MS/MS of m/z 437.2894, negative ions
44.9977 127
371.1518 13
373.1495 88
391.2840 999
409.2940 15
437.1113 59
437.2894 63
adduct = [M+HCOO]-
neutral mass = 392.2927
candidate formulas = C22H39F3O2 (+2.5 ppm), C22H42F2OS (-3.2 ppm), C24H40O4 (-3.7 ppm); 9 CHNOPSFCl formulas within 5 ppm
formula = C24H40O4
precursor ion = C25H41O6-
fragments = 391.2840 C24H39O4-; 44.9977 CHO2-
neutral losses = CH2O2 (formic acid from the adduct) to 391.2840
rdbe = 5
np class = Terpenoids; Steroids; Cholane steroids
smiles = CC(CCC(=O)O)C1CCC2C3C(O)CC4CC(O)CCC4(C)C3CCC12C
reported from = Homo sapiens
instrument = Orbitrap ID-X
collision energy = NCE 15%
